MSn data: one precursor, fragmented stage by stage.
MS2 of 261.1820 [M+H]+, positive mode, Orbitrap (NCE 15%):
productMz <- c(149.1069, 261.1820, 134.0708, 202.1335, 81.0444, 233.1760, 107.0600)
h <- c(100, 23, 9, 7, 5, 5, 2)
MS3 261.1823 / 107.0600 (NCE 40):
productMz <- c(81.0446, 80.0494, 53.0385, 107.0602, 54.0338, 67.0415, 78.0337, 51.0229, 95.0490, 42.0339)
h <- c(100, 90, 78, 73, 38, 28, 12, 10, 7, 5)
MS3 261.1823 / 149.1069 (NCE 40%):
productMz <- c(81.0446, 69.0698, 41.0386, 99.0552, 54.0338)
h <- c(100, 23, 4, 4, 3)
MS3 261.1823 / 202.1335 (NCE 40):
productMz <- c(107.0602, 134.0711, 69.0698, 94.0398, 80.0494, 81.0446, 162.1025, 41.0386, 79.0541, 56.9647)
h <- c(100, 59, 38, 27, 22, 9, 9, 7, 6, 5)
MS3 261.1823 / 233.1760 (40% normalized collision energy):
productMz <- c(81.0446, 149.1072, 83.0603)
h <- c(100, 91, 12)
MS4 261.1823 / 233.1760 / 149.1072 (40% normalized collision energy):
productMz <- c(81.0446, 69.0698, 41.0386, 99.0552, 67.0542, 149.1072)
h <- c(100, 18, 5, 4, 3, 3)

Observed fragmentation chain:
C13H21N6+, minus C7H14N4 gives C6H7N2+
C13H21N6+, minus C4H8N4 gives C9H13N2+
C13H21N6+, minus CH5N3 gives C12H16N3+
C13H21N6+, minus N2 gives C13H21N4+, minus C4H8N2 gives C9H13N2+
Assigned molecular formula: C13H20N6. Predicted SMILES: CNCc1cn(Cc2ccn(C3CCCC3)n2)nn1.
